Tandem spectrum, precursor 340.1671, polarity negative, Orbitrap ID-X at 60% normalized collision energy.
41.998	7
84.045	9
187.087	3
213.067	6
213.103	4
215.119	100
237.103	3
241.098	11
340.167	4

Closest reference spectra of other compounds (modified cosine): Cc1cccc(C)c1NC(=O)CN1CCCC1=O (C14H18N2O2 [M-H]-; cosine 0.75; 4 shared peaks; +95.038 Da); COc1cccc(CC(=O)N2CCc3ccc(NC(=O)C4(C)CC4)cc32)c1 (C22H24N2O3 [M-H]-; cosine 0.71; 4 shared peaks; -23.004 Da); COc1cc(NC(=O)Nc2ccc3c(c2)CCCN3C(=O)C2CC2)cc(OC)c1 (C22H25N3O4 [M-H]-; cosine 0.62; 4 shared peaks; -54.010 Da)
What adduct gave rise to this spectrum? [M-H]-
Mass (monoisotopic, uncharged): 341.1739
Formulas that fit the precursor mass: C12H23N9OS (-0.7 ppm), C10H25FN7O3P (+0.9 ppm), C19H23N3O3 (+1.3 ppm), C15H27F3NO2P (+3.6 ppm), C9H24FN9O2S (-4.1 ppm); 19 CHNOPSFCl formulas within 5 ppm
Formula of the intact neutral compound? C19H23N3O3
Which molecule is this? Coluracetam
Any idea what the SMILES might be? Cc1oc2nc3c(c(NC(=O)CN4CCCC4=O)c2c1C)CCCC3
